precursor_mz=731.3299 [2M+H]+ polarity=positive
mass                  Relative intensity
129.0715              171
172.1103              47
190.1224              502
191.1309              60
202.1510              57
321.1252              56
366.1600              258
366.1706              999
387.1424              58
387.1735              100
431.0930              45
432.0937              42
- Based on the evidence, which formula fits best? C22H23NO4
- Main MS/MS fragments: 366.1706 C22H24NO4+, 191.1309 C12H17NO+, 190.1224 C12H16NO+, 172.1103 C12H14N+, 129.0715 C10H9+
- Report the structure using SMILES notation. O=C(O)c1ccc(CCC(=O)N2CCOC3(CCc4ccccc43)C2)cc1
- Instrument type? Bruker timsTOF Pro 2
- Collision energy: 20/40/60 eV combined
- Collision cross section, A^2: 265.1
